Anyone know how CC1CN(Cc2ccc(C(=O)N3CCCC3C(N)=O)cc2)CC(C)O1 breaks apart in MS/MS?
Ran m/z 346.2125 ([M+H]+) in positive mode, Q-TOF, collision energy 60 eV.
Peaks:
77.0394:26
89.0393:212
90.0471:933
105.0343:49
106.0660:53
118.0419:1000
130.0655:77
131.0747:62
145.0284:23
158.0969:51
159.1048:361
203.1185:23
